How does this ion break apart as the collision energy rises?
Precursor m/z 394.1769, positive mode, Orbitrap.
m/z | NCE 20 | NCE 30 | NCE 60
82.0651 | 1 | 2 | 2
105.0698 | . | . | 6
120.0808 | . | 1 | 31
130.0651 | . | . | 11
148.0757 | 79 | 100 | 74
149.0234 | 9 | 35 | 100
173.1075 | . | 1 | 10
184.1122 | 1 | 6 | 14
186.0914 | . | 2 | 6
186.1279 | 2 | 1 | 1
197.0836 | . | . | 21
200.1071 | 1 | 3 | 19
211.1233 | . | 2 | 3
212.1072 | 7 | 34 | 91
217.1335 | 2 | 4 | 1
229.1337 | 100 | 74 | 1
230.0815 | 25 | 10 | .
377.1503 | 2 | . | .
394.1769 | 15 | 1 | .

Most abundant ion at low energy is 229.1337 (C14H17N2O+); at high energy it is 149.0234 (C8H5O3+).
- What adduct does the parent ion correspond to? [M+H]+
- What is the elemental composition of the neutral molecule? C22H23N3O4
- Ontology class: Organoheterocyclic compounds > Piperidines > N-acylpiperidines
- Annotated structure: Cc1ccc2c(c1)C(=O)NC1(CCN(C(=O)c3ccc4c(c3)OCO4)CC1)N2C
